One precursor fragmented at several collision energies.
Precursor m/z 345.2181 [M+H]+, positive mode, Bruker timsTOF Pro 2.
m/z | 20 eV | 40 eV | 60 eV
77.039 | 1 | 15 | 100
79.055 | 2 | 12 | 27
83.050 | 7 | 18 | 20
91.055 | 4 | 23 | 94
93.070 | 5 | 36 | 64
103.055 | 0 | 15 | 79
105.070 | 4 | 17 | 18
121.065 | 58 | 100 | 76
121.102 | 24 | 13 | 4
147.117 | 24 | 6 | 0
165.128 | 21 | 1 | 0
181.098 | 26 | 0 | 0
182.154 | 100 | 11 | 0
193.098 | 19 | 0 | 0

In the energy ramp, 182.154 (C11H20NO+) starts as the base peak and 77.039 (C6H5+) ends as it.
Question: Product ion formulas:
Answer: 193.098 C10H13N2O2+; 182.154 C11H20NO+; 181.098 C9H13N2O2+; 165.128 C11H17O+; 147.117 C11H15+; 121.102 C9H13+; 121.065 C8H9O+; 105.070 C8H9+
Question: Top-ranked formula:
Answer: C20H28N2O3
Question: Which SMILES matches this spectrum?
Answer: CC(NC(=O)N1CC2(CCC2)C1C1CCOCC1)c1cccc(O)c1
